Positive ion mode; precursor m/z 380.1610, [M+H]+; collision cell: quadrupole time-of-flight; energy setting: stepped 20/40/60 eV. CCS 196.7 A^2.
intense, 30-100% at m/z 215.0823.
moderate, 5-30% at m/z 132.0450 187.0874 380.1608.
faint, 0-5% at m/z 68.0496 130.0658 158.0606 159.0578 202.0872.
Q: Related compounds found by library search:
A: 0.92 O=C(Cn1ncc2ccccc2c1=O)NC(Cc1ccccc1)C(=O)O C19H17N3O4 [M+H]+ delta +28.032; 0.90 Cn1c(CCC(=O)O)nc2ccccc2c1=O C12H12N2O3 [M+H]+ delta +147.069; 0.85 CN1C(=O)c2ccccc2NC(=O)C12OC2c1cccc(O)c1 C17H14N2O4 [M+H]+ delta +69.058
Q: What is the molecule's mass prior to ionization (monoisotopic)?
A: 379.1532
Q: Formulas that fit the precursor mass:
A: C11H25ClF3N7S (+1.2 ppm), C21H21N3O4 (+1.4 ppm), C9H24F3N9S2 (-2.9 ppm), C13H25F4N3O3S (-4.1 ppm); 94 CHNOPSFCl formulas within 10 ppm
Q: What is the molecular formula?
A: C21H21N3O4
Q: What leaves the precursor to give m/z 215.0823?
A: C9H11NO2
Q: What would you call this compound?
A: N-(3,4-dihydro-2H-1,5-benzodioxepin-7-yl)-3-(3-methyl-4-oxo-3,4-dihydroquinazolin-2-yl)propanamide
Q: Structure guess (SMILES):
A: Cn1c(CCC(=O)Nc2ccc3c(c2)OCCCO3)nc2ccccc2c1=O
